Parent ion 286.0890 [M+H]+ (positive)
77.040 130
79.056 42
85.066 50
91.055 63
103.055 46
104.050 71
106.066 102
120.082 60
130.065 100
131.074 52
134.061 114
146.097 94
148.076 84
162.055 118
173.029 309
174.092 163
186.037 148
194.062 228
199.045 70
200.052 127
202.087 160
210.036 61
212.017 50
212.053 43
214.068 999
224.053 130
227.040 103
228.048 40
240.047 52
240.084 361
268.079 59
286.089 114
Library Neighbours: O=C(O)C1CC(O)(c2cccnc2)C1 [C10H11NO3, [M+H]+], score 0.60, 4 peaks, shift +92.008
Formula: C13H13F2NO4
Rdbe: 7
Groups: amide; benzene ring
Smiles: C=CCOC(C)C(=O)Nc1ccc2c(c1)OC(F)(F)O2
Instrument: Bruker timsTOF Pro 2
Collision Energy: 20/40/60 eV combined
Ccs: 163.0
